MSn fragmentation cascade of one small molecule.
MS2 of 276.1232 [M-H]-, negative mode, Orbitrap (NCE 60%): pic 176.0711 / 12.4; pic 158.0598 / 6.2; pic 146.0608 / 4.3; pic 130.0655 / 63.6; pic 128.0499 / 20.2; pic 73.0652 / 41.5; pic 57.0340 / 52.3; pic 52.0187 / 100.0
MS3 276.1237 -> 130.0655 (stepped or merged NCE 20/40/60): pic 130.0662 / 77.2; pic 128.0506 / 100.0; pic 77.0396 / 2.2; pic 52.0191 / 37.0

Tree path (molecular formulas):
C15H18NO4- -(C6H10O4)-> C9H8N-
{"formula": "C15H19NO4", "smiles": "CC(C)(C)OC(=O)N1c2ccccc2CCC1C(=O)O"}
